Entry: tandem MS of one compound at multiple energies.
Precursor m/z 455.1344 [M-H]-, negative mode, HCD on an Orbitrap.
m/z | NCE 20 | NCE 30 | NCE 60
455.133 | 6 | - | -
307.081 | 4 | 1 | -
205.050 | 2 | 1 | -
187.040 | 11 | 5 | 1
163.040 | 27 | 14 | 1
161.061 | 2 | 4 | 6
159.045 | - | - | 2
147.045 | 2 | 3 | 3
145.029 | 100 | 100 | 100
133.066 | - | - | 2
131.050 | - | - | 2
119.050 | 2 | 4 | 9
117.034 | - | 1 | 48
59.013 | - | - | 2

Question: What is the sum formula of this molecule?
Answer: C24H24O9
Question: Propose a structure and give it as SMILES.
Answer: O=C(C=Cc1ccc(O)cc1)OCC1OC(OC(=O)C=Cc2ccccc2)C(O)C(O)C1O
